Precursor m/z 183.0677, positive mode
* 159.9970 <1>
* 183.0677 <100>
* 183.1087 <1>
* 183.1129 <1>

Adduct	[M]+
Candidate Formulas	C12H9NO (-0.9 ppm), C4H11ClFN5 (-2.5 ppm)
Formula	C12H9NO
Instrument	Orbitrap ID-X
Collision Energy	NCE 20
